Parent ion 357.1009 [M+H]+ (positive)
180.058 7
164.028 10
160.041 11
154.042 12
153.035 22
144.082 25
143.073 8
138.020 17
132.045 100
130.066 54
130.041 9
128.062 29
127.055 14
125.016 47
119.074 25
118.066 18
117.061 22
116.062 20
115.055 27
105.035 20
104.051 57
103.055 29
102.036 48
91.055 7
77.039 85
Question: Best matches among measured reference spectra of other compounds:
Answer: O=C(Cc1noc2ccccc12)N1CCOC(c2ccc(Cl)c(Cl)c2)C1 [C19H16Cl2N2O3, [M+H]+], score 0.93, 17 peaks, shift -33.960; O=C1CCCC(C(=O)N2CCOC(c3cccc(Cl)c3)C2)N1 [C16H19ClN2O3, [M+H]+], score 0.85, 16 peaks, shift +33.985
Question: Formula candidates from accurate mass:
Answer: C19H17ClN2O3 (+2.4 ppm), C10H21F4N2O3PS (-2.9 ppm), C10H16N10OS2 (-3.9 ppm), C15H15F3N4OS (+4.9 ppm); 118 CHNOPSFCl formulas within 10 ppm
Question: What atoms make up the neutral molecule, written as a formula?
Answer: C19H17ClN2O3
Question: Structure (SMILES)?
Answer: O=C(Cc1noc2ccccc12)N1CCOC(c2cccc(Cl)c2)C1
Question: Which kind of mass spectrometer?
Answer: Bruker timsTOF Pro 2
Question: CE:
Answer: 60 eV
Question: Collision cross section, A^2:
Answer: 185.2
